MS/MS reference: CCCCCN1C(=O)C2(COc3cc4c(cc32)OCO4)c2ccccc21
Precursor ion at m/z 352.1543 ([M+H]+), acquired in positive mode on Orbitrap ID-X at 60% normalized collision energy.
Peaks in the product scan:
Ion m/z, height (%), ion
53.0387, 6, C4H5+
79.0179, 12, C5H3O+
107.0128, 27, C6H3O2+
109.0285, 11, C6H5O2+
117.0575, 6, C8H7N+
130.0653, 18, C9H8N+
131.0731, 10, C9H9N+
137.0235, 100, C7H5O3+
145.0524, 6, C9H7NO+
158.0603, 49, C10H8NO+
159.0681, 27, C10H9NO+
180.0812, 6, C13H10N+
196.0760, 38, C13H10NO+
206.0606, 6, C14H8NO+
224.0712, 16, C14H10NO2+
252.0660, 18, C15H10NO3+
